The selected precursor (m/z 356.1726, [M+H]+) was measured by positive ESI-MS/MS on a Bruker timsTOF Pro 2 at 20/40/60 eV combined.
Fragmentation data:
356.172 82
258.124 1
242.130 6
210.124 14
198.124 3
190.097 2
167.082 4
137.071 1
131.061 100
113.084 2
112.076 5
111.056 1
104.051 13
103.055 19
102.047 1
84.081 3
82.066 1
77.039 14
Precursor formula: C18H22N5O3+
Fragment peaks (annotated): 242.130 C14H16N3O+; 210.124 C10H16N3O2+; 198.124 C9H16N3O2+; 167.082 C8H11N2O2+; 131.061 C8H7N2+; 112.076 C6H10NO+; 104.051 C7H6N+; 77.039 C6H5+
Fragment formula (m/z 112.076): C6H10NO+
Diagnostic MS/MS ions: 77.039 = phenyl
Give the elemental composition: C18H21N5O3
Q: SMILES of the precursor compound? CN(C(=O)Cn1ncc2ccccc21)C1COCC1Oc1cnn(C)c1
Which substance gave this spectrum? 2-(1H-indazol-1-yl)-N-methyl-N-[(3S,4S)-4-[(1-methyl-1H-pyrazol-4-yl)oxy]oxolan-3-yl]acetamide
